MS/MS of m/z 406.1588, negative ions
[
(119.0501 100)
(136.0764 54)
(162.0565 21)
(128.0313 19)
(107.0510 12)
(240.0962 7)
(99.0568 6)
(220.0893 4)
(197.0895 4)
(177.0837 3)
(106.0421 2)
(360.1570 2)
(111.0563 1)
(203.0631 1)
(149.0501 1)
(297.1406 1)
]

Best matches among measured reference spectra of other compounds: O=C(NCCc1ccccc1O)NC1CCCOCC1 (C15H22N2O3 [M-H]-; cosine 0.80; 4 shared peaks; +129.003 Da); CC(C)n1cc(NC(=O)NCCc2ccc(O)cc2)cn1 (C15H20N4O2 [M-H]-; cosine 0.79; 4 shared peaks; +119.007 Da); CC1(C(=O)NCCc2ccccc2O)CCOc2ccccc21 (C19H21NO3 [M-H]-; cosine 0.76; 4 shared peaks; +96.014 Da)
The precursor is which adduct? [M+HCOO]-
Molecular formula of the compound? C19H21F2N3O2
Q: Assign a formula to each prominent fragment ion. 162.0565 C9H8NO2-, 136.0764 C8H10NO-, 119.0501 C8H7O-
Write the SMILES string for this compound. O=C(NCCc1cccc(O)c1)NC1CCN(c2c(F)cccc2F)C1
Which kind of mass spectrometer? Bruker timsTOF Pro 2
Which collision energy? 40 eV
Collision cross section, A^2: 195.9
